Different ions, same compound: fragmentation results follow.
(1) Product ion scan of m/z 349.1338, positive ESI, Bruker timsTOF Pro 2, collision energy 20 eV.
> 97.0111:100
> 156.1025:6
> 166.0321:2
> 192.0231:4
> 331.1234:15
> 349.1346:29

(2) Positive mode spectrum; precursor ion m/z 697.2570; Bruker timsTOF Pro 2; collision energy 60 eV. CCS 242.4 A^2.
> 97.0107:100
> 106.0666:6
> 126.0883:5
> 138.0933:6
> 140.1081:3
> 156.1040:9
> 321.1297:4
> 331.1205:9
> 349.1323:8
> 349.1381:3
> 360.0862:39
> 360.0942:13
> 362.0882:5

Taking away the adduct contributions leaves 348.1265 from 349.1338 as [M+H]+, 348.1249 from 697.2570 as [2M+H]+.
1. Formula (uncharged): C16H20N4O3S
2. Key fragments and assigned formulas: from the [M+H]+ precursor, 331.1234 C16H19N4O2S+, 192.0231 C8H6N3OS+, 156.1025 C8H14NO2+, 97.0111 C5H5S+
3. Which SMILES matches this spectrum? O=C(O)CCC1CCCN(C(=O)c2cn(Cc3cccs3)nn2)C1
